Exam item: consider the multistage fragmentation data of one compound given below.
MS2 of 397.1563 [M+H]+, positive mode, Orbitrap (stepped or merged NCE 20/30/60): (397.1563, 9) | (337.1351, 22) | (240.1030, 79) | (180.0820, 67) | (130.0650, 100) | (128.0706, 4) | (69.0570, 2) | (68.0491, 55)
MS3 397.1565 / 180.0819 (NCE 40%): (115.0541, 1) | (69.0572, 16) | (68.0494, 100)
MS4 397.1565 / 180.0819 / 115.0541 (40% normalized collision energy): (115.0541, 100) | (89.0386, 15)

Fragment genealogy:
C22H22FN2O4+, minus C12H11NO3 gives C10H11FNO+, minus CH4FNO gives C9H7+
- What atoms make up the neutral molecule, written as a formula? C22H21FN2O4
- 2D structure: COC(=O)C1CC(Oc2ccccc2F)CN1C(=O)Cc1c[nH]c2ccccc12
